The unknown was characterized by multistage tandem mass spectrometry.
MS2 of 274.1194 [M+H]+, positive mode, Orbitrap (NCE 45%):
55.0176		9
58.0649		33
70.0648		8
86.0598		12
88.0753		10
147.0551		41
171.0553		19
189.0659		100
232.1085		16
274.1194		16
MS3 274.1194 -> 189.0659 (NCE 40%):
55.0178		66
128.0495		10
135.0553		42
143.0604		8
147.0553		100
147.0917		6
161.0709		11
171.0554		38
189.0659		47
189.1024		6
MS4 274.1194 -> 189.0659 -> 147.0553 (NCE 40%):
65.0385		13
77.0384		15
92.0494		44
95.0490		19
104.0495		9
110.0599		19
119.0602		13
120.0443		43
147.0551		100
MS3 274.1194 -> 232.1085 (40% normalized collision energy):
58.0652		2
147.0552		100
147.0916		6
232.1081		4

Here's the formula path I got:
C14H16N3O3+ -(C4H7NO)-> C10H9N2O2+ -(C2H2O)-> C8H7N2O+
C14H16N3O3+ -(C2H2O)-> C12H14N3O2+
- Formula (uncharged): C14H15N3O3
- Any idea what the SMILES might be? CC1C(=O)N(c2ccc3c(c2)NC(=O)CC3)C(=O)N1C
